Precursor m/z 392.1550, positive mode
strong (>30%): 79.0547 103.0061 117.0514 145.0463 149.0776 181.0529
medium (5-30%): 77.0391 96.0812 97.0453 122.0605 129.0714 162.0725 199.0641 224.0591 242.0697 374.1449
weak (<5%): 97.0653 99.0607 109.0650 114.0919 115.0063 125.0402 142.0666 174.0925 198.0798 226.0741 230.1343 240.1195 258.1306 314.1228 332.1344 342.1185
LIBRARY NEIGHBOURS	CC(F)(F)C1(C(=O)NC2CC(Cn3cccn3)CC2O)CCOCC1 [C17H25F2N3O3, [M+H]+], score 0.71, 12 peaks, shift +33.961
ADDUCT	[M+H]+
NEUTRAL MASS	391.1474
FORMULA	C17H24ClF2N3O3
PRECURSOR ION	C17H25ClF2N3O3+
SMILES	COC1(C(=O)NC2CC(Cn3cc(Cl)cn3)CC2O)CCC(F)(F)CC1
INSTRUMENT	Bruker timsTOF Pro 2
COLLISION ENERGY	40 eV
CCS	192.1
